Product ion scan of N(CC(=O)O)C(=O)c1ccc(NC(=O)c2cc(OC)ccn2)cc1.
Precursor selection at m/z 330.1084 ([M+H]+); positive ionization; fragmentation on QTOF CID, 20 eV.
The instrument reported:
108.045 (24)(C6H6NO+) 120.045 (22)(C7H6NO+) 136.040 (20)(C7H6NO2+) 149.072 (8)(C8H9N2O+) 154.051 (14) 177.067 (59)(C9H9N2O2+) 229.098 (3)(C13H13N2O2+) 255.077 (67)(C14H11N2O3+) 312.098 (36)(C16H14N3O4+) 330.109 (100)(C16H16N3O5+)
Ion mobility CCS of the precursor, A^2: 184.6
